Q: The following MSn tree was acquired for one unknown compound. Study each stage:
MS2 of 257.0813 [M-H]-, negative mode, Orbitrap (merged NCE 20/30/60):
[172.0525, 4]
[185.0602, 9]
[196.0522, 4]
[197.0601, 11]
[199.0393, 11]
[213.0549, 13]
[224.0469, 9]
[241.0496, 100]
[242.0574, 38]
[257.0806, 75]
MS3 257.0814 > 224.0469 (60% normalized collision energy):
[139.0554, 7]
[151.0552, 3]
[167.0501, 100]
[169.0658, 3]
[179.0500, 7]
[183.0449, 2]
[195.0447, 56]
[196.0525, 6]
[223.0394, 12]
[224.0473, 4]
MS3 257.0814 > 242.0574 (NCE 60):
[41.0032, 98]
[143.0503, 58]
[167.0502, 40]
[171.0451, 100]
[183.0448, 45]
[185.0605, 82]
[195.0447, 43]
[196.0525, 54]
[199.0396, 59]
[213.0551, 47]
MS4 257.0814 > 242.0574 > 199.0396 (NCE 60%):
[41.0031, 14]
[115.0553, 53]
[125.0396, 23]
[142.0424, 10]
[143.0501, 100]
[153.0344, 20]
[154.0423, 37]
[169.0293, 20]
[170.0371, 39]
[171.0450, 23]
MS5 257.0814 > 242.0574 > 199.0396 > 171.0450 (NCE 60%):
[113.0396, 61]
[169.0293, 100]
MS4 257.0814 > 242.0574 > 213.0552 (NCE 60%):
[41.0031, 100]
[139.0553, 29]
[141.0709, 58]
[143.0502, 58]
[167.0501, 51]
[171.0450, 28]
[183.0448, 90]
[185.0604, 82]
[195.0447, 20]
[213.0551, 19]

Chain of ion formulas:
C15H13O4- -(CH5O)-> C14H8O3-
C15H13O4- -(CH3)-> C14H10O4- -(C2H3O)-> C12H7O3- -(CO)-> C11H7O2-
C15H13O4- -(CH3)-> C14H10O4- -(CHO)-> C13H9O3-
1. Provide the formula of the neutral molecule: C15H14O4
2. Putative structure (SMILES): c1c(O)cc(C=Cc2ccc(O)c(OC)c2)cc1O
3. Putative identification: Isorhapontigenin
4. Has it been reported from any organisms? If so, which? Picea glauca, Gnetum parvifolium and 16 more
